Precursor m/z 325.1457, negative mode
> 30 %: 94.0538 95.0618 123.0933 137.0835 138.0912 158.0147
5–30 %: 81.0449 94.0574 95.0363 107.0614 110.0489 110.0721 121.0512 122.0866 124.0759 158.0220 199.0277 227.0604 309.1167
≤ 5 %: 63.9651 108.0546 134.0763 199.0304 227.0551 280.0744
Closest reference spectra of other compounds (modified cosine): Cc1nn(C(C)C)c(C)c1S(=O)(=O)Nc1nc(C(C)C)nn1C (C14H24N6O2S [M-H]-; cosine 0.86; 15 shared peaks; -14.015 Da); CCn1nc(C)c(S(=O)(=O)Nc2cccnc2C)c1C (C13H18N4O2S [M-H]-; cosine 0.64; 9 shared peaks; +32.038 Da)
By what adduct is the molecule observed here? [M-H]-
Candidate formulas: C13H22N6O2S (+1.5 ppm), C10H20F6N4O (-3.5 ppm), C10H20F2N6O4 (+4.8 ppm), C15H20F2N4O2 (-7.5 ppm); 42 CHNOPSFCl formulas within 10 ppm
Which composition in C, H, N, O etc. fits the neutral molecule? C13H22N6O2S
Assign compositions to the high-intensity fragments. 137.0835 C6H9N4-, 123.0933 C7H11N2-, 121.0512 C5H5N4-, 110.0721 C5H8N3-, 107.0614 C6H7N2-, 95.0618 C5H7N2-, 95.0363 C3H3N4-, 94.0538 C5H6N2-
Annotated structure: n1c(C)c(S(=O)(=O)Nc2nc(C(C)C)nn2C)c(C)n1CC
Instrument: Bruker timsTOF Pro 2
Which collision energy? 60 eV
CCS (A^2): 176.7
